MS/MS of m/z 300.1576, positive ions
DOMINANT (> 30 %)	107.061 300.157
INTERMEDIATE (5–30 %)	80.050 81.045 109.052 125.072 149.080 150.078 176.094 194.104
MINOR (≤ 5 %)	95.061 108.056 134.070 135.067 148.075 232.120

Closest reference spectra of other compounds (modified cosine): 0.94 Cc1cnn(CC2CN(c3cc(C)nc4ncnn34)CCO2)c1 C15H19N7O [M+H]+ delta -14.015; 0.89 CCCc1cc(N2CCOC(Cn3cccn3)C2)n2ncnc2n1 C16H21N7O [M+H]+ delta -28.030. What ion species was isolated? [M+H]+. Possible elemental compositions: C14H17N7O (+2.9 ppm), C12H27FNO2PS (+6.4 ppm), C11H23F2N3O2S (+8.1 ppm); 29 CHNOPSFCl formulas within 10 ppm. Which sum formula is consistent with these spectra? C14H17N7O. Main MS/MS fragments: 194.104 C8H12N5O+; 176.094 C8H10N5+; 150.078 C6H8N5+; 125.072 C6H9N2O+; 107.061 C6H7N2+; 95.061 C5H7N2+; 81.045 C4H5N2+; 80.050 C5H6N+. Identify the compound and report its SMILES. Cc1cc(N2CCOC(Cn3cccn3)C2)n2ncnc2n1. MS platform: Bruker timsTOF Pro 2. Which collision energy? stepped 20/40/60 eV. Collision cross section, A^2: 165.2.
